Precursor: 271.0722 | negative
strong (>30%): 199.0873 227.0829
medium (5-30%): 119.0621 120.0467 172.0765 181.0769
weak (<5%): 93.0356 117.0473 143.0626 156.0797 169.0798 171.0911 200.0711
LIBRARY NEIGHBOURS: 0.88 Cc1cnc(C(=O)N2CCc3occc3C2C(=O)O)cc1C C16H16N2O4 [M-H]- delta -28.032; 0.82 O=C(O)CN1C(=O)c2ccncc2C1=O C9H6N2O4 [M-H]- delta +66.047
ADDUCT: [M-H]-
CANDIDATE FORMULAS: C14H12N2O4 (-0.8 ppm), C6H14ClFN6O3 (-1.9 ppm), C14H15ClF2O (+5.6 ppm), C10H8N8O2 (+9.0 ppm); 35 CHNOPSFCl formulas within 10 ppm
FORMULA: C14H12N2O4
PRECURSOR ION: C14H11N2O4-
FRAGMENTS: 227.0829 C13H11N2O2-, 199.0873 C12H11N2O-, 181.0769 C12H9N2-, 120.0467 C7H6NO-, 119.0621 C7H7N2-
SMILES: O=C(O)C1c2ccoc2CCN1C(=O)c1ccccn1
INSTRUMENT: Bruker timsTOF Pro 2
COLLISION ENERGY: 20 eV
CCS: 162.6
